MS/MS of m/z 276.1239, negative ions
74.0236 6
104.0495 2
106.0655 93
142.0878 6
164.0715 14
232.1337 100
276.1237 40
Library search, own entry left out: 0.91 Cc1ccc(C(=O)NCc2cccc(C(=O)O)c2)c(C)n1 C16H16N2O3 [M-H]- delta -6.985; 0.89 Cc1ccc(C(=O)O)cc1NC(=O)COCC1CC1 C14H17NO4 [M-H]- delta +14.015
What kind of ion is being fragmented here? [M-H]-
Candidate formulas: C15H19NO4 (-0.8 ppm), C8H19N7O2S (-3.3 ppm), C10H19F4NO3 (+3.9 ppm), C16H20FNS (+4.1 ppm), C6H18F3N7S (+5.5 ppm); 16 CHNOPSFCl formulas within 10 ppm
Predicted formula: C15H19NO4
Key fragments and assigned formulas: 232.1337 C14H18NO2-; 164.0715 C9H10NO2-; 142.0878 C7H12NO2-; 106.0655 C7H8N-; 74.0236 C2H4NO2-
RDBE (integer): 7
Please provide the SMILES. N(C(=O)COC1CCCC1)c1ccc(C)c(C(=O)O)c1
MS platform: Bruker timsTOF Pro 2
CE: stepped 20/40/60 eV
Collision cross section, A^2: 191.6
